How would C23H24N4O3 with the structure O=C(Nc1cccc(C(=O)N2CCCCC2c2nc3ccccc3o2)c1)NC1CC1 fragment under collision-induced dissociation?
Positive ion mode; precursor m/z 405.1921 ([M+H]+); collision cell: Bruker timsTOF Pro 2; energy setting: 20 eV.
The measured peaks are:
-----
203.082   999
286.156   131
322.118   37
322.156   136
405.193   616
-----
CCS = 198.2
